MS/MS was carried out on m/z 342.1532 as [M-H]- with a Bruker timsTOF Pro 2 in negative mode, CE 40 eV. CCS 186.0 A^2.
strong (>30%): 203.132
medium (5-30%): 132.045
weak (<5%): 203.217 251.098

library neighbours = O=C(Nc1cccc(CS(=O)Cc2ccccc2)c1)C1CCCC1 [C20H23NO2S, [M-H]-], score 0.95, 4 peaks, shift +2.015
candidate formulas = C20H25NO2S (-0.4 ppm), C13H22FN7OS (+4.1 ppm), C14H25ClF3N3O (-9.8 ppm); 47 CHNOPSFCl formulas within 10 ppm
formula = C20H25NO2S
fragments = 203.132 C13H17NO-; 132.045 C8H6NO-
smiles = CCC(C)(C)C(=O)Nc1cccc(CS(=O)Cc2ccccc2)c1
